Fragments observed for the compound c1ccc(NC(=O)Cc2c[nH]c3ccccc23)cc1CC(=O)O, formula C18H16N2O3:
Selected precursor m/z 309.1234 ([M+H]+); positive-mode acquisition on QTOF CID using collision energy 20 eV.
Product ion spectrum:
mass: 130.066, 171.067, 221.108, 235.123, 263.118, 309.123
RA: 495, 21, 41, 59, 999, 105
ann: C9H8N+, -, C15H13N2+, C16H15N2+, C17H15N2O+, C18H17N2O3+
